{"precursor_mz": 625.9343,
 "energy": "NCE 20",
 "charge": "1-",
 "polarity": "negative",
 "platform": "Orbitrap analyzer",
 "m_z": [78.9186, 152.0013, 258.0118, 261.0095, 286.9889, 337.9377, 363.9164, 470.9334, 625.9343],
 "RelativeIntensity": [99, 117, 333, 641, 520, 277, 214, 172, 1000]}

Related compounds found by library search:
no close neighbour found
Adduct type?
[M-H]-
State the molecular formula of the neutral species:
C24H17BrCl2FN3O5S
Main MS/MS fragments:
78.9186 Br-
Can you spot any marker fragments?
78.9186 = bromide
Title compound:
Elsulfavirine
Predicted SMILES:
CCC(=O)NS(=O)(=O)c1ccc(NC(=O)Cc2ccc(Br)c(Oc3cc(Cl)cc(C#N)c3)c2F)c(Cl)c1
